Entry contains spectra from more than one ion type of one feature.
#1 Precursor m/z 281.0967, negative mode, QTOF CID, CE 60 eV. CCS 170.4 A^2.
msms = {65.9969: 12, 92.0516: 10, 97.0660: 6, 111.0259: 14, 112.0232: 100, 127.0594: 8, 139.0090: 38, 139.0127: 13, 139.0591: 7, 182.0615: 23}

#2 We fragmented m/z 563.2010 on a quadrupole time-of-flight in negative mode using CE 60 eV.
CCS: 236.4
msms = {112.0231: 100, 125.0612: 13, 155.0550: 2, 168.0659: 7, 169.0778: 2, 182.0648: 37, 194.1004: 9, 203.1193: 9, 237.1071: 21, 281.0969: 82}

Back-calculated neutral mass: 282.1040 from 281.0967 as [M-H]-; 282.1041 from 563.2010 as [2M-H]-.
Formula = C13H18N2O3S
Fragments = from the [M-H]- precursor, 139.0090 C6H5NOS-; 112.0232 C5H6NS-; 97.0660 C6H9O-; 65.9969 C3NO-
Smiles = CCc1ncc(C(=O)NC2(C(=O)O)CCCCC2)s1
